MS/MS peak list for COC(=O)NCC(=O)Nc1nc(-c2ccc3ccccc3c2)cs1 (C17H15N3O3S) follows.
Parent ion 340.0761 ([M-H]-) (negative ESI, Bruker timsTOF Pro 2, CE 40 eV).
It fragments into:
225.050: 100;
308.051: 54;
124.014: 34;
225.045: 33;
225.056: 15;
81.995: 11;
125.012: 10;
124.020: 8
CCS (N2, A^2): 187.2
